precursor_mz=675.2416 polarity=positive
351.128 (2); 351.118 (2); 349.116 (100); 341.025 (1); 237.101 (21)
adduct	[2M+Na]+
neutral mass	326.1267
formula	C18H18N2O4
fragments	349.116 C18H18N2NaO4+, 237.101 C13H14N2NaO+
rdbe	11
groups	carboxylic acid; amide; benzene ring; pyridine
smiles	Cc1ccc(Cn2cccc(NC(=O)C3CC3C(=O)O)c2=O)cc1
instrument	Bruker timsTOF Pro 2
collision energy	stepped 20/40/60 eV
ccs	238.8
